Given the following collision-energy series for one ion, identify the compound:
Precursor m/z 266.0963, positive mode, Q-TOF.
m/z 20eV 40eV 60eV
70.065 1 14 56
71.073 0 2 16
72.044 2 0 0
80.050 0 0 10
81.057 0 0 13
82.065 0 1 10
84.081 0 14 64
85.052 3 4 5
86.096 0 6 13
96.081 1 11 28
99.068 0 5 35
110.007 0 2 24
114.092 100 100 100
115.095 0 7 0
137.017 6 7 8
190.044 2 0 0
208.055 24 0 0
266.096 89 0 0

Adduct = [M+H]+
Formula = C12H15N3O2S
Smiles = CC1CN(CC(=O)Nc2sccc2C#N)CCO1
Name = N-(3-cyanothiophen-2-yl)-2-(2-methylmorpholin-4-yl)acetamide
